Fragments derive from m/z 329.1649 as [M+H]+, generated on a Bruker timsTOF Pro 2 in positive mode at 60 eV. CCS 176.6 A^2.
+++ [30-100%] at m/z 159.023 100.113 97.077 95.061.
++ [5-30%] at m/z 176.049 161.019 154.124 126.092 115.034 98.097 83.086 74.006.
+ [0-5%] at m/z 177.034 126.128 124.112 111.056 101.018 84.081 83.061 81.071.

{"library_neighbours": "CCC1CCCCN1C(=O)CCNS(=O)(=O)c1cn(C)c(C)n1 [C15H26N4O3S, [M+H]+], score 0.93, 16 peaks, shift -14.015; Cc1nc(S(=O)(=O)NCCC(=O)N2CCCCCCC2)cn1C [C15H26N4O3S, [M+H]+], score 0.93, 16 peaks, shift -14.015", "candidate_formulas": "C9H19F3N8O2 (-2.1 ppm), C14H24N4O3S (+2.2 ppm), C13H26ClFN2O4 (+3.4 ppm), C11H20N8O4 (-9.5 ppm); 41 CHNOPSFCl formulas within 10 ppm", "formula": "C14H24N4O3S", "fragments": "154.124 C9H16NO+; 126.092 C7H12NO+; 115.034 C4H7N2S+; 100.113 C6H14N+; 98.097 C6H12N+; 97.077 C5H9N2+; 95.061 C5H7N2+; 83.086 C6H11+", "diagnostic_ions": "84.081 = tetrahydropyridinium (piperidine type)", "groups": "amide; sulfonamide; piperidine; imidazole", "smiles": "Cc1nc(S(=O)(=O)NCCC(=O)N2CCCC(C)C2)cn1C"}
